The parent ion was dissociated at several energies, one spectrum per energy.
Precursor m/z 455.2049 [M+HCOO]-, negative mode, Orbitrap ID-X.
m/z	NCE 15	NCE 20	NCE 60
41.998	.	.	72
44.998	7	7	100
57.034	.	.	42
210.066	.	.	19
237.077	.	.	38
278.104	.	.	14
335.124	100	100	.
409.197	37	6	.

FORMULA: C21H26N6O3
SMILES: c1cc(-c2cnc3ccc(NCCN(C)C(=O)OC(C)(C)C)nn23)ccc1C(N)=O
